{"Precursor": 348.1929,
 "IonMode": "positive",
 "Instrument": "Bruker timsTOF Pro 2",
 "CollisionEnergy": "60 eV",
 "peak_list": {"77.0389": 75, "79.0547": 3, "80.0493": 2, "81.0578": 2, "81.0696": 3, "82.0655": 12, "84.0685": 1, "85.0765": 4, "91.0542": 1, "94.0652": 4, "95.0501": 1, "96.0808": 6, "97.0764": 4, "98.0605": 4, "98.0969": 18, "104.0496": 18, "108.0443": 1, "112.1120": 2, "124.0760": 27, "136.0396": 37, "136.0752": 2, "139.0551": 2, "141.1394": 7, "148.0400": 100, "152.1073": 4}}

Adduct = [M+H]+
Formula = C18H25N3O4
Smiles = CC(C)(O)CN1CCN(C(=O)CCn2c(=O)oc3ccccc32)CC1
